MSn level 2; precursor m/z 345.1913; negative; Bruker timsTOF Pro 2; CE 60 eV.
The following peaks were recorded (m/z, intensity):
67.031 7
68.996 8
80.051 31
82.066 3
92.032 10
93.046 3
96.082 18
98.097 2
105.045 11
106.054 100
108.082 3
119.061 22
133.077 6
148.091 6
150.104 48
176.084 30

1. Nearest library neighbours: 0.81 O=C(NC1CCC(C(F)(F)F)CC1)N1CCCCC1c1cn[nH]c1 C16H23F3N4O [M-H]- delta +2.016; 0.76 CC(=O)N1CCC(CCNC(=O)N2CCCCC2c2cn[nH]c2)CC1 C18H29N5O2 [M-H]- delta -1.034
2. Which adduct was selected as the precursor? [M-H]-
3. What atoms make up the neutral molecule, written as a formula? C16H25F3N4O
4. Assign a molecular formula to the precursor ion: C16H24F3N4O-
5. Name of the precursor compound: 2-(1H-pyrazol-4-yl)-N-(1,1,1-trifluoro-4,4-dimethylpentan-2-yl)piperidine-1-carboxamide
6. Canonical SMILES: FC(F)(F)C(CC(C)(C)C)NC(=O)N1CCCCC1c1cn[nH]c1
